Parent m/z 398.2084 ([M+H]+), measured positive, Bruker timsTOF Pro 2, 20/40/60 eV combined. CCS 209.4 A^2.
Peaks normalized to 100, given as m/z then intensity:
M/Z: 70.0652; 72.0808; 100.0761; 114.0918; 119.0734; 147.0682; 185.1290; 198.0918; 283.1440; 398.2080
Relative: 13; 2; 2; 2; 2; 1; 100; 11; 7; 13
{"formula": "C22H27N3O4", "smiles": "CC(C(=O)Nc1ccc(Oc2ccccc2)cc1)N(C)CC(=O)N1CCOCC1"}
